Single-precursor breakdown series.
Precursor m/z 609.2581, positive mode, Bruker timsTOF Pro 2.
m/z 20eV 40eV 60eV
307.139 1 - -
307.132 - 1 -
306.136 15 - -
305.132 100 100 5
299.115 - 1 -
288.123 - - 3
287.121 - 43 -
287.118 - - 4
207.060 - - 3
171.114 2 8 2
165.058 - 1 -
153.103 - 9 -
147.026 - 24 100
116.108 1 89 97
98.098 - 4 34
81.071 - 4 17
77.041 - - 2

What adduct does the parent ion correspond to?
[2M+H]+
Main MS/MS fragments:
287.121 C16H19N2OS+, 147.026 C9H7S+, 116.108 C6H14NO+, 98.098 C6H12N+, 81.071 C6H9+
Chemical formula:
C16H20N2O2S
Connectivity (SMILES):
O=C(NCc1cc2ccccc2s1)NC1CCCC(O)C1
